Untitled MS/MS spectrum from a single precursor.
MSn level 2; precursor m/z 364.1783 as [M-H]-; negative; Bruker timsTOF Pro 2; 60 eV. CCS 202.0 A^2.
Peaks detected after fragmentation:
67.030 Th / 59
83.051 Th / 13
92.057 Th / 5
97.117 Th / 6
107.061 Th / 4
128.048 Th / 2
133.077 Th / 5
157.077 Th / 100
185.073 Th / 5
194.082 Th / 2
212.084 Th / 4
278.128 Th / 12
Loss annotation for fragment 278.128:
C3H6N2O
Predicted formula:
C20H23N5O2
Write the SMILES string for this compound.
Cc1nnc2ccc(C(=O)NC3CC(Cn4cccn4)CC3O)cc2c1C
